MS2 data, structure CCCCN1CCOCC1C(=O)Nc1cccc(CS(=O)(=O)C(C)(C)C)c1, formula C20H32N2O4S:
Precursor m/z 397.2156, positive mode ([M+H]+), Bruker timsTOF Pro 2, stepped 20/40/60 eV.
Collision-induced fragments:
over 30%:
142.124 [C8H16NO+]; 397.217 [C20H33N2O4S+]
5 to 30%:
86.060 [C4H8NO+]; 100.076 [C5H10NO+]
up to 5%:
112.113 [C7H14N+]; 276.183 [C16H24N2O2+]
CCS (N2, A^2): 190.6
